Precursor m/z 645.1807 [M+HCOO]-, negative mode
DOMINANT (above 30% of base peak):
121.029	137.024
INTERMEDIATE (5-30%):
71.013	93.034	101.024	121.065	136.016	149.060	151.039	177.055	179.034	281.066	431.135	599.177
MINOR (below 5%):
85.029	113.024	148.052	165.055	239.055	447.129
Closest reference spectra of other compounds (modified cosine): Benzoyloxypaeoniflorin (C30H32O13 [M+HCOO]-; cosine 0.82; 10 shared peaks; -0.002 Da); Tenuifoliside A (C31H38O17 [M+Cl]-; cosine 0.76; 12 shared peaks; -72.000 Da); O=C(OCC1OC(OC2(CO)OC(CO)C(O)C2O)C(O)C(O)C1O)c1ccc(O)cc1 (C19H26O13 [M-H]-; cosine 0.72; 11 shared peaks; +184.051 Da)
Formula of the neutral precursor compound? C30H32O13
Assign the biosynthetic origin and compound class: Terpenoids / Monoterpenoids / Pinane monoterpenoids
Report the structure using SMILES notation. CC12CC3(O)OC(O1)C1(COC(=O)c4ccccc4)C3CC21OC1OC(COC(=O)c2ccc(O)cc2)C(O)C(O)C1O
Record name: mudanpioside C
The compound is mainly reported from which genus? Paeonia
Instrument: Orbitrap ID-X, MSn scans merged into one pseudo-MS2
Energy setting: stepped or merged NCE 15/20/40/60
